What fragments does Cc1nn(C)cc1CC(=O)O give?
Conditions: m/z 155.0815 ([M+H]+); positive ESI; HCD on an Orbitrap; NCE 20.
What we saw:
idx|ProductMz|Relative
1|95.0237|14
2|109.0758|79
3|111.0915|2
4|113.0343|18
5|155.0815|100
